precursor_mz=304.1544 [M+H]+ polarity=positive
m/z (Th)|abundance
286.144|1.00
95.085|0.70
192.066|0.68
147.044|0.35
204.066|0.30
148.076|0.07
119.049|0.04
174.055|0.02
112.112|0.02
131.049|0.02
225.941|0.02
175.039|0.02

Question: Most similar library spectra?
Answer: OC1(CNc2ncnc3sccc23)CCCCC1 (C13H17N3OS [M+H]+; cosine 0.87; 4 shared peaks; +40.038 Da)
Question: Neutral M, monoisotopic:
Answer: 303.1471
Question: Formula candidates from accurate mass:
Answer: C17H21NO4 (+0.2 ppm), C9H23ClFN5O3 (-0.7 ppm), C12H24F3NO2S (-2.8 ppm), C10H18F5N5 (-3.7 ppm), C18H22FNS (+4.7 ppm); 13 CHNOPSFCl formulas within 5 ppm
Question: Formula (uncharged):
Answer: C17H21NO4
Question: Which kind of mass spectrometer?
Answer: Orbitrap ID-X
Question: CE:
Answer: 20% (normalized)
